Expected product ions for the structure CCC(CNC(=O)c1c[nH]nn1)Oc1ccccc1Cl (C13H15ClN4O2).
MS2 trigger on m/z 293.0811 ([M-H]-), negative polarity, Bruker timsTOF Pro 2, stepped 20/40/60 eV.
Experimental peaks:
165.078 (100, C7H9N4O-), 126.996 (94, C6H4ClO-), 107.037 (15, C4H3N4-), 138.068 (6, C6H8N3O-), 93.021 (5, C3HN4-), 293.081 (4, C13H14ClN4O2-)
Ion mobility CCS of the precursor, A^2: 173.1
